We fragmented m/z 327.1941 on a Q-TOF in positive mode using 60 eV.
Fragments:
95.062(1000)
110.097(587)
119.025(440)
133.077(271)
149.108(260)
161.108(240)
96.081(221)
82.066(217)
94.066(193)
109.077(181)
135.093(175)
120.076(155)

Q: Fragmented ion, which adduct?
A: [M+H]+
Q: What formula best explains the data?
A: C17H22N6O
Q: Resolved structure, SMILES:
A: CN1CCCC(CNC(=O)c2cc(C#N)c[nH]2)C1c1ccnn1C
